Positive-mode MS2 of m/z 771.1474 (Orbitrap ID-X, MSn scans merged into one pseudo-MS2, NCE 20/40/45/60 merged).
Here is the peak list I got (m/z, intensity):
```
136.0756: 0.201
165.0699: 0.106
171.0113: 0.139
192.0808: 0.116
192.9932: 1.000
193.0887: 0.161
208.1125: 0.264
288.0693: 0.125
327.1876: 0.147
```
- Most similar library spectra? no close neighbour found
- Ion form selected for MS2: [M+Na]+
- Enter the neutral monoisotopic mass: 748.1583
- Formula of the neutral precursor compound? C37H36N2O9S3
- Assign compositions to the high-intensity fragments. 208.1125 C15H14N+; 192.9932 C7H6NaO3S+; 171.0113 C7H7O3S+
- Into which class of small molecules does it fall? Phenylmethylamines
- Give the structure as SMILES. CCN(Cc1cccc(S(=O)(=O)[O-])c1)c1ccc(C(=C2C=CC(=[N+](CC)Cc3cccc(S(=O)(=O)O)c3)C=C2)c2ccccc2S(=O)(=O)O)cc1
- Compound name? Brillant blue
